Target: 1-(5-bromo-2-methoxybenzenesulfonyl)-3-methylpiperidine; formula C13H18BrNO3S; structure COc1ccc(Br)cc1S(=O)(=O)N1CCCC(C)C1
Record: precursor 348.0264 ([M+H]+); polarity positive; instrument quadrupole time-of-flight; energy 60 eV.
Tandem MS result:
70.065 11 C4H8N+
75.023 9 C6H3+
76.031 10 C6H4+
77.039 6 C6H5+
78.047 27 C6H6+
84.081 100 C5H10N+
94.041 8
98.097 81 C6H12N+
154.949 44 C6H4Br+
169.937 6 C6H3BrO+
